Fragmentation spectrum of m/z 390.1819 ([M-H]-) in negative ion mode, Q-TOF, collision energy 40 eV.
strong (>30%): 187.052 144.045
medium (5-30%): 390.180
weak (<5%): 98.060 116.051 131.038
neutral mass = 391.1896
candidate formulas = C15H29N5O5S (+0.6 ppm), C23H25N3O3 (-1.1 ppm), C17H30ClF4NO2 (-2.4 ppm), C18H31ClFN3OS (+8.0 ppm); 81 CHNOPSFCl formulas within 10 ppm
formula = C23H25N3O3
fragments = 187.052 C10H7N2O2-, 144.045 C9H6NO-, 98.060 C5H8NO-
smiles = O=C(NCc1ccccc1CN1CCC(O)CC1)c1ccc(-c2cnco2)cc1
